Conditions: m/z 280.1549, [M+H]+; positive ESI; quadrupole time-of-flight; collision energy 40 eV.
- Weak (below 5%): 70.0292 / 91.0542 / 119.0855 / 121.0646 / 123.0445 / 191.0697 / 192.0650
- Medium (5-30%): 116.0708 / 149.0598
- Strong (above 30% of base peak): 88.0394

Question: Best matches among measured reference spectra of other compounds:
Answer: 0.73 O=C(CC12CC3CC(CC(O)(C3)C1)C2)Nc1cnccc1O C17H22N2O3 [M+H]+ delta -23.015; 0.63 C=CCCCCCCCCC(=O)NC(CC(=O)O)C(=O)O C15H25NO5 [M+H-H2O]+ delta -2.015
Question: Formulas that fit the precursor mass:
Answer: C15H21NO4 (+2.0 ppm), C8H18F5N5 (-2.2 ppm), C16H17N5 (-2.8 ppm), C13H26FNS2 (-5.2 ppm); 13 CHNOPSFCl formulas within 10 ppm
Question: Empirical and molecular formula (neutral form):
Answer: C15H21NO4
Question: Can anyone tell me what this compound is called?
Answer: ethyl N-{2-[(2,2-dimethyl-2,3-dihydro-1-benzofuran-7-yl)oxy]ethyl}carbamate
Question: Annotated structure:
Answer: CCOC(=O)NCCOc1cccc2c1OC(C)(C)C2
